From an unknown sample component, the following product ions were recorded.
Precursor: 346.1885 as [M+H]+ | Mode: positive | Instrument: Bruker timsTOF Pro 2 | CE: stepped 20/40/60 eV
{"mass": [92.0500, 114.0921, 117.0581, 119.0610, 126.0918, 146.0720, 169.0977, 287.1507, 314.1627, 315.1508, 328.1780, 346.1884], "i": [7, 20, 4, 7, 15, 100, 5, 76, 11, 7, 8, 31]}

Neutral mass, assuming [M+H]+: 346.1885 - 1.0073 = 345.1812 Da.
My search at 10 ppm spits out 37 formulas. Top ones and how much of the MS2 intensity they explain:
C17H23N5O3 +3.3 ppm, 97%
C11H24N9O2P +6.3 ppm, 97%
C22H23N3O -8.4 ppm, 61%
Tie-break: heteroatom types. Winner C17H23N5O3 (+3.3 ppm, RDBE 9); runner-up C11H24N9O2P needs more element kinds.
Subformula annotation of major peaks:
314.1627 C16H20N5O2+, loss of methanol (CH4O)
287.1507 C15H19N4O2+, loss of C2H5NO
146.0720 C8H8N3+, loss of C9H16N2O3
126.0918 C7H12NO+, loss of C10H12N4O2
114.0921 C6H12NO+, loss of C11H12N4O2
Fragments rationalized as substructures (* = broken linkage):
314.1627 *CC1(C(=O)NC)CCCN1C(=O)Cn1nc(C)c2cccnc21
287.1507 *C1(COC)CCCN1C(=O)Cn1nc(C)c2cccnc21
146.0720 *Cn1nc(C)c2cccnc21
114.0921 *N1CCCC1(*)COC
Matched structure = 2-(methoxymethyl)-N-methyl-1-(2-{3-methyl-1H-pyrazolo[3,4-b]pyridin-1-yl}acetyl)pyrrolidine-2-carboxamide, C17H23N5O3, CNC(=O)C1(COC)CCCN1C(=O)Cn1nc(C)c2cccnc21
